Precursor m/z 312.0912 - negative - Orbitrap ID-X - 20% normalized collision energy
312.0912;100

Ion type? [M-H]-. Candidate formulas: C10H15F4N5S (+0.2 ppm), C14H19NO5S (+0.3 ppm), C14H17ClFN3O2 (-2.7 ppm), C15H12FN5O2 (+3.1 ppm); 24 CHNOPSFCl formulas within 5 ppm. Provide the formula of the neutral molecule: C14H19NO5S. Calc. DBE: 6.
